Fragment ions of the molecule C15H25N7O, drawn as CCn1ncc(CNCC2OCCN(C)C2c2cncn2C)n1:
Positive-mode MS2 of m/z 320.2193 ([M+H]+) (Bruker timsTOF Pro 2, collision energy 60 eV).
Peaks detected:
|Mass|rel. int.|
|---|---|
|125.071|999|
|110.072|479|
|96.069|225|
|82.040|115|
|97.076|112|
|100.076|106|
|84.045|104|
|83.061|43|
|81.046|36|
|98.060|30|
|95.061|28|
|112.076|20|
